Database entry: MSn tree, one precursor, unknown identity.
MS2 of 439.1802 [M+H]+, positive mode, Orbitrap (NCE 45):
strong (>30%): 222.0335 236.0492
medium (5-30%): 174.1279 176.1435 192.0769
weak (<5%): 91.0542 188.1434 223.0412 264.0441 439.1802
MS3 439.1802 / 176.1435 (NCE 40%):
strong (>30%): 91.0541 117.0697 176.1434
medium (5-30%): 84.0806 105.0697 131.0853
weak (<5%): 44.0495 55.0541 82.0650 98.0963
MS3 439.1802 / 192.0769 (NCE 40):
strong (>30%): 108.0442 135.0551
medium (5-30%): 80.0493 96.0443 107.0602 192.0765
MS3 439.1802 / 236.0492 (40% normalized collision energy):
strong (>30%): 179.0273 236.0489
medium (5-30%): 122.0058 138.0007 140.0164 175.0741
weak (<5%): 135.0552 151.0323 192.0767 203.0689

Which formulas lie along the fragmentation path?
C23H27N4O3S+, minus C11H9N3O3S gives C12H18N+
C23H27N4O3S+, minus C14H17NOS gives C9H10N3O2+
Deduce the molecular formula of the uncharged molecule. C23H26N4O3S. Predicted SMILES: O=C(CSc1ccnc2c1c(=O)n(C)c(=O)n2C)N1CCC(Cc2ccccc2)CC1.
